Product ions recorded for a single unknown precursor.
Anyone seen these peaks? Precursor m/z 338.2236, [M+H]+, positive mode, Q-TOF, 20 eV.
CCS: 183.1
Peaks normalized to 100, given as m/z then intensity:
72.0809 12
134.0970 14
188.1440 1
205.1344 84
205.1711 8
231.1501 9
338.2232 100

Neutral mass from [M+H]+: 338.2236 - 1.0073 = 337.2163 Da.
17 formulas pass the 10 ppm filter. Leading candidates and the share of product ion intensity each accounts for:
C18H28FN3O2 -0.7 ppm, 100%
C21H27N3O +2.7 ppm, 100%
C11H25F2N9O +3.9 ppm, 82%
C18H31N3OS -7.3 ppm, 100%
Candidate C21H27N3O preferred (+2.7 ppm, RDBE 10); candidates such as C18H28FN3O2 achieve the same coverage only with more heteroatom kinds.
Reading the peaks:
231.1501 C14H19N2O+, loss of C7H9N
205.1711 C13H21N2+, loss of C8H7NO
205.1344 C12H17N2O+, loss of C9H11N
134.0970 C9H12N+, loss of C12H16N2O
72.0809 C4H10N+, loss of C17H18N2O
Matched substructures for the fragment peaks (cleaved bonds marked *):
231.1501 *C(=O)NCC(C)(C)N1CCc2ccccc2C1
205.1711 *NCC(C)(C)N1CCc2ccccc2C1
205.1344 *C(C)(C)CNC(=O)NCc1ccccc1
134.0970 *N1CCc2ccccc2C1
Spectrum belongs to 3-benzyl-1-[2-methyl-2-(1,2,3,4-tetrahydroisoquinolin-2-yl)propyl]urea (C21H27N3O); structure given as CC(C)(CNC(=O)NCc1ccccc1)N1CCc2ccccc2C1.
